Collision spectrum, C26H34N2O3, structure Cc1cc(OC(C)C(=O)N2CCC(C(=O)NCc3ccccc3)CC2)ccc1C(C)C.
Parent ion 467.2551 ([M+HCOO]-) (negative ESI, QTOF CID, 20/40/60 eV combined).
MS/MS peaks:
{148.113, 19},{149.097, 18},{188.109, 2},{200.108, 9},{217.135, 4},{220.134, 8},{349.229, 6},{421.248, 100},{467.256, 2}
